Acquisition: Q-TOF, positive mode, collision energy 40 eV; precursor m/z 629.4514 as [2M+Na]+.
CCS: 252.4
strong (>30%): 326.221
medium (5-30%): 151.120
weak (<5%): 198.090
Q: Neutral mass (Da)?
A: 303.2311
Q: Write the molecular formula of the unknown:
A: C18H29N3O
Q: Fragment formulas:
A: 326.221 C18H29N3NaO+, 151.120 C7H16N2Na+
Q: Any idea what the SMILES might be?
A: c1c(C)cc(C)c(CNC(=O)N2CCC(CN(C)C)C2)c1C
